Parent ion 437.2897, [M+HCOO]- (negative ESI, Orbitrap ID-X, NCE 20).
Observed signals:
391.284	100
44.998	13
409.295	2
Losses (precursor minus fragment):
CH2O2 (formic acid from the adduct) to 391.284
Formula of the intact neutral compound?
C24H40O4
What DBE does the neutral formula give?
5
What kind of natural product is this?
Terpenoids > Steroids > Cholane steroids
Present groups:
carboxylic acid; alcohol; steroid-type tetracycle
Structure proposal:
C1C(O)C2CC(O)CCC2(C)C2CCC3(C)C(C(C)CCC(=O)O)CCC3C12
Compound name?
Hyodeoxycholic acid
